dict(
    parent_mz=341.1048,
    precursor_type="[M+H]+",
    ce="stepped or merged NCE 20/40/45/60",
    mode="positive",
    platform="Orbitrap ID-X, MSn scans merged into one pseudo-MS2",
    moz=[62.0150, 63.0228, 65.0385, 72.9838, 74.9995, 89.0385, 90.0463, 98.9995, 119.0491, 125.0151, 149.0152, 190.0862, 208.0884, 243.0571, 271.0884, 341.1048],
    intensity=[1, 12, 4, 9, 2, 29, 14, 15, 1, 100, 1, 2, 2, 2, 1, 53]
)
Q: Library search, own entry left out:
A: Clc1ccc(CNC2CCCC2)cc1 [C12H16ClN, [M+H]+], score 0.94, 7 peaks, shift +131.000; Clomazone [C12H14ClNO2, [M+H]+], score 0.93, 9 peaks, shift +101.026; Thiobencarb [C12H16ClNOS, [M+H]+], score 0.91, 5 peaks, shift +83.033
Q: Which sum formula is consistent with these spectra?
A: C19H17ClN2O2
Q: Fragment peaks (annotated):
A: 125.0151 C7H6Cl+; 90.0463 C7H6+; 89.0385 C7H5+; 65.0385 C5H5+; 63.0228 C5H3+
Q: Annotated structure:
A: CCOc1ccc(-c2cc(=O)n(Cc3ccccc3Cl)cn2)cc1
